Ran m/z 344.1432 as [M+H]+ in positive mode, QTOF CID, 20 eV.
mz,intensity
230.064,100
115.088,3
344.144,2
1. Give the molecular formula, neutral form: C18H21N3O2S
2. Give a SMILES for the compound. O=C1CCN(C(=O)c2c(-n3cccc3)sc3c2CCCC3)CCN1
